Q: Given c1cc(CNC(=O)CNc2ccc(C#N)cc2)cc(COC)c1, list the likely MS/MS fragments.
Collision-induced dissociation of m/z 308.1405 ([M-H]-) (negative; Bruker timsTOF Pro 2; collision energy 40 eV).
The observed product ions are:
{"peakList": [[131.0610,12],[121.0657,3],[117.0456,45],[116.0378,6],[102.0348,100]]}
